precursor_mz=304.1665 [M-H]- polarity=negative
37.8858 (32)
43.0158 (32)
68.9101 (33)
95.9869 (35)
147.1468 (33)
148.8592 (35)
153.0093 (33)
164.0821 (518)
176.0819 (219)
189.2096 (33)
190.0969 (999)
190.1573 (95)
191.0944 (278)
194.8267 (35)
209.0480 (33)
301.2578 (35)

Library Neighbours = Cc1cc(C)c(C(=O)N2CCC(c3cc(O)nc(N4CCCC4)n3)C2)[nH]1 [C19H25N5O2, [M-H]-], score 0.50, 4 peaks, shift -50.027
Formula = C16H23N3O3
Fragments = 164.0821 C8H10N3O-
Groups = carboxylic acid; methoxy; piperidine; pyrimidine
Smiles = COc1c(C)nc(C2CC2)nc1N1CCCC(C)(C(=O)O)C1
Instrument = Bruker timsTOF Pro 2
Collision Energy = 60 eV
Ccs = 190.7
